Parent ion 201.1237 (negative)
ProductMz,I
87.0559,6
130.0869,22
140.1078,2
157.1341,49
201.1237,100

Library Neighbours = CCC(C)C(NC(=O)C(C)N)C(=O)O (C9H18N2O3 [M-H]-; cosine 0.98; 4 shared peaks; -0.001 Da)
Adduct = [M-H]-
Neutral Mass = 202.1317
Candidate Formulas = C9H18N2O3 (-3.8 ppm)
Formula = C9H18N2O3
Fragments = 157.1341 C8H17N2O-; 130.0869 C6H12NO2-; 87.0559 C3H7N2O-
Np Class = Amino acids and Peptides > Small peptides
Smiles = C(=O)(O)C(CC(C)C)NC(=O)C(C)N
Name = l-alanyl-l-leucine
Instrument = Orbitrap ID-X
Collision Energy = 20% (normalized)
